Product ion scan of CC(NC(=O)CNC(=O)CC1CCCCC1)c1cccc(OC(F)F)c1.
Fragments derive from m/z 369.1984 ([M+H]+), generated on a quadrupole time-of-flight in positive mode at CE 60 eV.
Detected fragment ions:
77.040:14 91.056:9 93.071:8 97.102:30[C7H13+] 103.056:59 105.071:3 121.066:100 123.062:6 125.097:9[C8H13O+] 131.051:10 171.062:33[C9H9F2O+]
